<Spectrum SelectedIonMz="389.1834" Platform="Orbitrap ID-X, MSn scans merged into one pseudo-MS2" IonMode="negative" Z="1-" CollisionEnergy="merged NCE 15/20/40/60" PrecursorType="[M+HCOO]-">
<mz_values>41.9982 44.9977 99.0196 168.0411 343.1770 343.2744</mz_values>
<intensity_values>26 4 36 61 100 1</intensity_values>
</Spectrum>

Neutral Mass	344.1848
Formula	C18H24N4O3
Rdbe	9
Smiles	O=C(NCCN1C(=O)CNC1=O)N1CCC(Cc2ccccc2)CC1
